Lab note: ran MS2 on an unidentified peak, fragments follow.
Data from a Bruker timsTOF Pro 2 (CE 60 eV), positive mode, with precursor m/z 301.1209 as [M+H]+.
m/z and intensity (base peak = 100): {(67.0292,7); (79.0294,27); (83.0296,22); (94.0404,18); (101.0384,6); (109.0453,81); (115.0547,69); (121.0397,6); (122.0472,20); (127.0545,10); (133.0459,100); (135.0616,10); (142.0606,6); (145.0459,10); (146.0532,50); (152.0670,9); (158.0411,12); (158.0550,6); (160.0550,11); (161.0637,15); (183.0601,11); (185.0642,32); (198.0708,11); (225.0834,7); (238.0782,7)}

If [M+H]+ is correct, the neutral compound is 301.1209 - 1.0073 = 300.1136 Da.
Taking C14H13FN6O from the 42 candidates at 10 ppm (+0.5 ppm error, RDBE 11).
Reading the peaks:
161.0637 C10H8FN+, loss of C4H6N5O
160.0550 C10H7FN+, loss of C4H7N5O
146.0532 C10H7F+, loss of C4H7N6O
133.0459 C9H6F+, loss of C5H8N6O
127.0545 C10H7+, loss of C4H7FN6O
115.0547 C9H7+, loss of C5H7FN6O
109.0453 C7H6F+, loss of C7H8N6O; fluorobenzyl
Explained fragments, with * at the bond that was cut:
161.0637 *C1CC(c2ccc(F)cc2)N(*)C1
160.0550 *C1CC(c2ccc(F)cc2)N(*)C1
109.0453 *C(*)c1ccc(F)cc1
Pretty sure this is 5-(4-fluorophenyl)-1-{[1,2,3,4]tetrazolo[1,5-b]pyridazin-6-yl}pyrrolidin-3-ol, C14H13FN6O, SMILES OC1CC(c2ccc(F)cc2)N(c2ccc3nnnn3n2)C1.
